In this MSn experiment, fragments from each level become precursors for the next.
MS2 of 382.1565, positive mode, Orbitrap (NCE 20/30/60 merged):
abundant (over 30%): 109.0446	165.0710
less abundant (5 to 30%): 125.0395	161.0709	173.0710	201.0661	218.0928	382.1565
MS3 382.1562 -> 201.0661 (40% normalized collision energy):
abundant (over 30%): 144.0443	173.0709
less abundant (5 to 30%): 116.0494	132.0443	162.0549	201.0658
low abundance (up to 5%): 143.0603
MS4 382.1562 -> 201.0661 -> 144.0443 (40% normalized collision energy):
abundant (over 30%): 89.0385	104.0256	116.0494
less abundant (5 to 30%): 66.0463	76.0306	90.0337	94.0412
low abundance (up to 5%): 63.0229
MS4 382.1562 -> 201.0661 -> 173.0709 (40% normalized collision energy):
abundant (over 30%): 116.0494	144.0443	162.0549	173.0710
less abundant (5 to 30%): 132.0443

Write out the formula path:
C21H21FN3O3+ -(C10H12FNO)-> C11H9N2O2+ -(C2H3NO)-> C9H6NO+
C21H21FN3O3+ -(C10H12FNO)-> C11H9N2O2+ -(CO)-> C10H9N2O+
Ionized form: [M+H]+. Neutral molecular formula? C21H20FN3O3. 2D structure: COc1cc2c(cc1F)CCC2NC(=O)Cn1c(C)nc2ccccc2c1=O.
